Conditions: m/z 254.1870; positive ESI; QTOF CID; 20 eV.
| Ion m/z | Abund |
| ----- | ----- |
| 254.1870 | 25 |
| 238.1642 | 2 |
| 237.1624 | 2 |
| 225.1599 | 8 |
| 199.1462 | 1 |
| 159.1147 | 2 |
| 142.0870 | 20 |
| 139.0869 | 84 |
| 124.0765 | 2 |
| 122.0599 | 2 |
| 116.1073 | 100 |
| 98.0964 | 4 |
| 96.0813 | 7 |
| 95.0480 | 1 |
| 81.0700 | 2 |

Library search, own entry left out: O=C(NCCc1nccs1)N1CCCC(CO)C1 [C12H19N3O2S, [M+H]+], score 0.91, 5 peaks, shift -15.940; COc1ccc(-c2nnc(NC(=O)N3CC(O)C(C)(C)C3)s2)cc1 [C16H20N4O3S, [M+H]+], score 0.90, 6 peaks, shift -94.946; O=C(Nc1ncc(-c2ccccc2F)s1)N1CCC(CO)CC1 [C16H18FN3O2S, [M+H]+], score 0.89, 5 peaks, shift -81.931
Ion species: [M+H]+
exact_mass_neutral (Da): 253.1790
Which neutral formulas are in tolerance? C10H24FN3O3 (-1.8 ppm), C13H23N3O2 (+2.8 ppm), C8H24ClN7 (+6.1 ppm)
Give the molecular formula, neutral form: C13H23N3O2
Formula, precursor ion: C13H24N3O2+
Substructures: alcohol, primary amine, urea
What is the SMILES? CC(C)C1(O)CN(C(=O)NC2CC3(C2)CC3N)C1
Best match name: N-{1-aminospiro[2.3]hexan-5-yl}-3-hydroxy-3-(propan-2-yl)azetidine-1-carboxamide
